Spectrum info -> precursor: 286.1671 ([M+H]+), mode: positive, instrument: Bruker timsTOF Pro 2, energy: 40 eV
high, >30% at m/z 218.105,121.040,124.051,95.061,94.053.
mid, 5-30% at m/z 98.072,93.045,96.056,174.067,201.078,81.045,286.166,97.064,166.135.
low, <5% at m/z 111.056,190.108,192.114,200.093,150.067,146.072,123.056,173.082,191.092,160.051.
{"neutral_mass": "285.1590", "precursor_ion": "C15H20N5O+", "fragments": "218.105 C10H12N5O+; 124.051 C5H6N3O+; 121.040 C6H5N2O+; 98.072 C4H8N3+; 96.056 C4H6N3+; 95.061 C5H7N2+; 94.053 C5H6N2+; 93.045 C5H5N2+", "formula": "C15H19N5O", "rdbe": "9", "groups": "amide, pyrazole", "smiles": "Cc1nnccc1C(=O)Nc1cnn(C2CCCC2)c1C"}
